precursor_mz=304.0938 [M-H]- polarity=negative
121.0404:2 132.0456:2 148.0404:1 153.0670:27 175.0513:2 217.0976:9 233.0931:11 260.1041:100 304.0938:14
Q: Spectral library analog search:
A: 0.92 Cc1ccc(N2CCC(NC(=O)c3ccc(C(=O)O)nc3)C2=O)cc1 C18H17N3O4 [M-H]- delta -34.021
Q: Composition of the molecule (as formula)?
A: C14H15N3O5
Q: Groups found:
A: carboxylic acid; amide; imide; pyridine
Q: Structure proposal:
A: CC(C)N1C(=O)CC(NC(=O)c2ccc(C(=O)O)nc2)C1=O
Q: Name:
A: 5-{[2,5-dioxo-1-(propan-2-yl)pyrrolidin-3-yl]carbamoyl}pyridine-2-carboxylic acid
Q: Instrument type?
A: Bruker timsTOF Pro 2
Q: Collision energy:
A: 20 eV
Q: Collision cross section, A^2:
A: 181.4
